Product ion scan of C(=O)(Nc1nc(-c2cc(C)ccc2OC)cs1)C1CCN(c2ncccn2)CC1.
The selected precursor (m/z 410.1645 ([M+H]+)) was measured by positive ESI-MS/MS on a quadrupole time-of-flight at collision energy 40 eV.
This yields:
108.0563 403, 134.0719 163, 160.0876 20, 162.1034 999,
172.0875 66, 179.0535 22, 190.0986 594, 206.0518 200,
221.0749 738
CCS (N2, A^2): 197.5
